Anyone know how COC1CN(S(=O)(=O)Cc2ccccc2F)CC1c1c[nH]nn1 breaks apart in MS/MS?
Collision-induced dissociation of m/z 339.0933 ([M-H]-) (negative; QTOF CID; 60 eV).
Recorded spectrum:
167.095 [100]
107.049 [82]
108.056 [75] [C5H6N3-]
135.068 [66] [C6H7N4-]
93.046 [10] [C5H5N2-]
109.027 [9]
133.052 [9] [C6H5N4-]
91.030 [5] [C5H3N2-]
78.036 [4]
94.042 [3] [C4H4N3-]
80.050 [3] [C5H6N-]
91.031 [3]
165.078 [3] [C7H9N4O-]
91.028 [2]
81.044 [2] [C4H5N2-]
CCS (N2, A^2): 171.8
